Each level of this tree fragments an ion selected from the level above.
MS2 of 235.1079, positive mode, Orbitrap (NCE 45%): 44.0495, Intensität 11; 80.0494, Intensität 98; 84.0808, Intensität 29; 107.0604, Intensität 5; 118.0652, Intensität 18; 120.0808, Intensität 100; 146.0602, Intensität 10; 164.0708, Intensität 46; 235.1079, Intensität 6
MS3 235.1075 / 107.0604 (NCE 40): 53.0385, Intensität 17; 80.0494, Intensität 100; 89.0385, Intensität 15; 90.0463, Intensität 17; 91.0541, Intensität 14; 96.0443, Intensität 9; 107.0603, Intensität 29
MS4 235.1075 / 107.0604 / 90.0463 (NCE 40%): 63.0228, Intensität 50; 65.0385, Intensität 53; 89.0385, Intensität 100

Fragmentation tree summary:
C12H15N2O3+, minus C6H8O3 gives C6H7N2+
Adduct: [M+H]+
Formula: C12H14N2O3
Smiles: C1(c2cccnc2)C(C(=O)O)CC(=O)N1CC
